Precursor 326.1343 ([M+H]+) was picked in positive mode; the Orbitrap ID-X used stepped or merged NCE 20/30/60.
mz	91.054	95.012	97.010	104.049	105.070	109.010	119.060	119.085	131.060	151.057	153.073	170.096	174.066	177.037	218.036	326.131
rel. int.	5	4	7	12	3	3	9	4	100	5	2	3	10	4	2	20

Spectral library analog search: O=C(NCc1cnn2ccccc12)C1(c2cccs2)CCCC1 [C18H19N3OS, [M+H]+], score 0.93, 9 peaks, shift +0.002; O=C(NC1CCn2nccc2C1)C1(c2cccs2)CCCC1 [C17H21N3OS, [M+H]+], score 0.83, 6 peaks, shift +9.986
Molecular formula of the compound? C15H23N3OS2
Major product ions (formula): 109.010 C6H5S+; 97.010 C5H5S+
Which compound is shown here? N-cyclohexyl-2-[(4-ethyl-5-methyl-3-thienyl)carbonyl]hydrazinecarbothioamide
Annotation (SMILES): CCc1c(C(=O)NNC(=S)NC2CCCCC2)csc1C
